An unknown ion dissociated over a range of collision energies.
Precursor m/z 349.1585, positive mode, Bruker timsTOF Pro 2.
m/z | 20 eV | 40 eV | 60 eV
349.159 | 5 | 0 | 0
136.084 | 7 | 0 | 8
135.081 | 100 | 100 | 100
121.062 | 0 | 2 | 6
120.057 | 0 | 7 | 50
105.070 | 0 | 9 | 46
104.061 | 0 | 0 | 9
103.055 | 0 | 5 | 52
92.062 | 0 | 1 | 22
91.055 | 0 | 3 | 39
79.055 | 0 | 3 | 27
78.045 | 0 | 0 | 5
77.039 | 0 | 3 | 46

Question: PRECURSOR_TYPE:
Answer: [M+H]+
Question: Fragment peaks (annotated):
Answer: 135.081 C9H11O+, 120.057 C8H8O+, 105.070 C8H9+, 103.055 C8H7+, 92.062 C7H8+, 91.055 C7H7+, 79.055 C6H7+, 77.039 C6H5+
Question: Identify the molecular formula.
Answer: C18H24N2O3S
Question: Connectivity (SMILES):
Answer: COc1cc(CN(C)C(C)c2ccc(S(N)(=O)=O)cc2)ccc1C
